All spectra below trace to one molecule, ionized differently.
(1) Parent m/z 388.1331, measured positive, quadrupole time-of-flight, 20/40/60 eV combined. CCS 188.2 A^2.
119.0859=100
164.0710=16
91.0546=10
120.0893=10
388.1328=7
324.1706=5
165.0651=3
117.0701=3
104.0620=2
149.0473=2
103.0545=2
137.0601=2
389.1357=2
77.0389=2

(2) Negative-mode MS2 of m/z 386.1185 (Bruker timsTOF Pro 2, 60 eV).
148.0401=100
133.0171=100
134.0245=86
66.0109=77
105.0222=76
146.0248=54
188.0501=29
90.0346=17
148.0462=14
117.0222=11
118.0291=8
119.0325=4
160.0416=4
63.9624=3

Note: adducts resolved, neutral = 387.1258 from 388.1331 as [M+H]+; 387.1258 from 386.1185 as [M-H]-.
FORMULA: C19H21N3O4S
FRAGMENTS: from the [M-H]- precursor, 66.0109 C2N3-, 63.9624 O2S-
SMILES: COc1ccc(-c2nnc(S(=O)(=O)Cc3cc(C)cc(C)c3)[nH]2)c(OC)c1
